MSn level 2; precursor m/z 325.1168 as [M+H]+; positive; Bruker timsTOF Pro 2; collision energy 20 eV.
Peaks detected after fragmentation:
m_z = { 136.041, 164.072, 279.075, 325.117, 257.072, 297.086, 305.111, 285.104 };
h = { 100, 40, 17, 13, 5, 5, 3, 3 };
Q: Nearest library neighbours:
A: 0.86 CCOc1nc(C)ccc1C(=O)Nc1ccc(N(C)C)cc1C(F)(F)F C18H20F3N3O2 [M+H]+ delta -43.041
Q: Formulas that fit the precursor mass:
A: C18H19ClF2O (+0.8 ppm), C12H17N6O3P (-1.4 ppm), C16H15F3N2O2 (+3.0 ppm), C12H22FN2O3PS (+6.9 ppm), C16H21O5P (-9.7 ppm); 62 CHNOPSFCl formulas within 10 ppm
Q: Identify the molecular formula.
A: C16H15F3N2O2
Q: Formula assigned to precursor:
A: C16H16F3N2O2+
Q: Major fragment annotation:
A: 279.075 C14H10F3N2O+, 164.072 C9H10NO2+, 136.041 C7H6NO2+
Q: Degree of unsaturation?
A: 9
Q: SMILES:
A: CCOc1nc(C)ccc1C(=O)Nc1ccccc1C(F)(F)F
